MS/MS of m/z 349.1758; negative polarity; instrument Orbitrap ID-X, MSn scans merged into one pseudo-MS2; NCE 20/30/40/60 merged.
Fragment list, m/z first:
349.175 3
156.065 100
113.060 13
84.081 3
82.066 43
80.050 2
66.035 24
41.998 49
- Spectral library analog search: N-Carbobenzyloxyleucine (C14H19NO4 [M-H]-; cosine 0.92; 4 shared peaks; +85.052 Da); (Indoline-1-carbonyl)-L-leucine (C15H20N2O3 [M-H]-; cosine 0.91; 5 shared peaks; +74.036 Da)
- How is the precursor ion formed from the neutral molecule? [M-H]-
- Neutral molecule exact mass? 350.1842
- Candidate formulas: C13H27ClN6O3 (-0.7 ppm), C18H29ClF2O2 (+1.9 ppm), C18H26N2O5 (-3.1 ppm); 19 CHNOPSFCl formulas within 5 ppm
- Provide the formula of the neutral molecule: C18H26N2O5
- What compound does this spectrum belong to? N-[(6,7-dimethoxy-3,4-dihydroisoquinolin-2(1H)-yl)carbonyl]-L-leucine
- Compound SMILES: COc1cc2c(cc1OC)CN(C(=O)NC(CC(C)C)C(=O)O)CC2
